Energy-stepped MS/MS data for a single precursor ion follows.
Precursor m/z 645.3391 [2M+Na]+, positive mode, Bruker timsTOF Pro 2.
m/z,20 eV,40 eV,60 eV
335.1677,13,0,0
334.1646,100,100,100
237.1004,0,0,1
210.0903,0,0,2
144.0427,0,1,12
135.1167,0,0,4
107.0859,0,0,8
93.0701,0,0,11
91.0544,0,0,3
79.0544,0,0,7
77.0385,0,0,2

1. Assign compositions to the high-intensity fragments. 334.1646 C17H21N5NaO+; 144.0427 C7H7NNaO+
2. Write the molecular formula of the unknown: C17H21N5O
3. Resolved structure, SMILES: C=C(C)Cn1nnc(C2(NC(=O)c3ccccc3)CCCC2)n1
